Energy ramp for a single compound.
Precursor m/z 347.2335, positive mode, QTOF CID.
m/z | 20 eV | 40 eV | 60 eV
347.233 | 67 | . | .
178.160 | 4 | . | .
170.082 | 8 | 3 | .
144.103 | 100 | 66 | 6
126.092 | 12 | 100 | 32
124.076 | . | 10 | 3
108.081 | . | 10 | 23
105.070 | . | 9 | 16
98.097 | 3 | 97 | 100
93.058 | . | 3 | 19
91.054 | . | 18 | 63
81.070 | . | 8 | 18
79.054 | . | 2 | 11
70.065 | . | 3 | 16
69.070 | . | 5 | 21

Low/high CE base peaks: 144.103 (C7H14NO2+) / 98.097 (C6H12N+).
ADDUCT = [M+H]+
FORMULA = C20H30N2O3
SMILES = CC(C)C(CNC(=O)N1CCC(C(=O)O)C(C)C1)Cc1ccccc1
